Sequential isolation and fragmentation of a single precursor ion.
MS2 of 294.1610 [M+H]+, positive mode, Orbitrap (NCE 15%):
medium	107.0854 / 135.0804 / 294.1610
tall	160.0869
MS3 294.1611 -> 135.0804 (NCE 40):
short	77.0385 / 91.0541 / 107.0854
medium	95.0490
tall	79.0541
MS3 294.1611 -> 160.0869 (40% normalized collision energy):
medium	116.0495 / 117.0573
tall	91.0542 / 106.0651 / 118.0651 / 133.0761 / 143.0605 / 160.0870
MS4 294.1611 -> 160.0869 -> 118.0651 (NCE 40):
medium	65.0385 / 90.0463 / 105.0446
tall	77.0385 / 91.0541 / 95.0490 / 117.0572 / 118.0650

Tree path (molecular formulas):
C18H20N3O+ -(C9H9N3)-> C9H11O+
C18H20N3O+ -(C9H10O)-> C9H10N3+ -(CH2N2)-> C8H8N+
{"formula": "C18H19N3O", "smiles": "O=C(Nc1[nH]ncc1-c1ccccc1)C1CC2C=CC1CC2"}
